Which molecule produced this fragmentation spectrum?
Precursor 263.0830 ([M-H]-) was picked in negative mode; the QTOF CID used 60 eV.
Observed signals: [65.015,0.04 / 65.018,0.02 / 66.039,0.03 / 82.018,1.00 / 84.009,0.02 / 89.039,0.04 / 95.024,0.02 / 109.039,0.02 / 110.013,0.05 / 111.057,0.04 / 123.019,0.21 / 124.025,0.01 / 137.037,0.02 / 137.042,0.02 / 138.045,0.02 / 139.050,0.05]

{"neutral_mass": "264.0910", "precursor_ion": "C13H12FN2O3-", "formula": "C13H13FN2O3", "groups": "lactam; phenol; benzene ring; piperazine; aryl fluoride", "smiles": "O=C1NC2(CC2)C(=O)NC1Cc1ccc(O)c(F)c1"}
